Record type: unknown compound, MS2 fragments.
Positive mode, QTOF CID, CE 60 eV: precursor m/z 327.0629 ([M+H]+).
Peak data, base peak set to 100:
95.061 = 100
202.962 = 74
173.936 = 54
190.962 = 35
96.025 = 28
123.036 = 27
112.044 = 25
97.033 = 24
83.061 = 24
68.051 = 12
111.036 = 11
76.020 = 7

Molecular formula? C13H16BrFN4. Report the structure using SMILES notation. Cc1nn(C(C)C)cc1CNc1ncc(F)cc1Br.
